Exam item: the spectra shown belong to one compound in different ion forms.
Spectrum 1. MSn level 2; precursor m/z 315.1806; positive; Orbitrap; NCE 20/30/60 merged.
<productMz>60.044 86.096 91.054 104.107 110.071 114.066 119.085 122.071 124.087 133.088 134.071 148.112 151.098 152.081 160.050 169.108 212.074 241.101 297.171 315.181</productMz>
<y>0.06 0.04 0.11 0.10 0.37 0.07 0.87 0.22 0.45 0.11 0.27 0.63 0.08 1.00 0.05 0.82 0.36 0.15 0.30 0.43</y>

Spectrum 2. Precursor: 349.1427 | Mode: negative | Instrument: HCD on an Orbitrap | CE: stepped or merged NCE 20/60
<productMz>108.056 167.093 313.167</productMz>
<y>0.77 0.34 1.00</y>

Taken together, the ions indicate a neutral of 314.1733 from 315.1806 as [M+H]+; 314.1733 from 349.1427 as [M+Cl]-.
1. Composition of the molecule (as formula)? C17H22N4O2
2. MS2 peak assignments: from the [M+Cl]- precursor, 313.167 C17H21N4O2-; 167.093 C7H11N4O-; 108.056 C5H6N3-
3. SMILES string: Cc1nc(C2COCC2NC(=O)Cc2ccc(C)c(C)c2)n[nH]1
